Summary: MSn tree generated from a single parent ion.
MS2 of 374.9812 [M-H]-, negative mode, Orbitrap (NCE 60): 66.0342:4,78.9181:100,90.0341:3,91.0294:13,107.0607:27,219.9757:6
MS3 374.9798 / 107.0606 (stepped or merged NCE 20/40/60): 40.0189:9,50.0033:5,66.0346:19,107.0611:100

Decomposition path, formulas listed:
C16H12BrN2O2S-, minus C10H5BrO2S gives C6H7N2-
FORMULA: C16H13BrN2O2S
SMILES: Cc1cccc(NS(=O)(=O)c2ccc(Br)c3ccccc23)n1
